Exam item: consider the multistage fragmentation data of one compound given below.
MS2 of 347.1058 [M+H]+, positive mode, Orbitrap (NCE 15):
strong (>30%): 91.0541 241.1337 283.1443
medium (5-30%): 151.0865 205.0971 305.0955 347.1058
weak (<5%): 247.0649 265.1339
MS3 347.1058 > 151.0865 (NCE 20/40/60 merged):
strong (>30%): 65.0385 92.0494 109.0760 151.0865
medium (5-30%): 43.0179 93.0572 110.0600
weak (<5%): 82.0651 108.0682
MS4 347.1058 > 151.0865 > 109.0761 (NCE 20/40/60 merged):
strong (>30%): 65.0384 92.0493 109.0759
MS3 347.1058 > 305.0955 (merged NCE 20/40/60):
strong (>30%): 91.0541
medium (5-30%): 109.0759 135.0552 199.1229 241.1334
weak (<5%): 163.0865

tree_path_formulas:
C17H19N2O4S+ -(C9H8O3S)-> C8H11N2O+ -(C2H2O)-> C6H9N2+
C17H19N2O4S+ -(C2H2O)-> C15H17N2O3S+
1. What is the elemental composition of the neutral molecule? C17H18N2O4S
2. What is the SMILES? CC(=O)Nc1cccc(NC(=O)CS(=O)(=O)Cc2ccccc2)c1
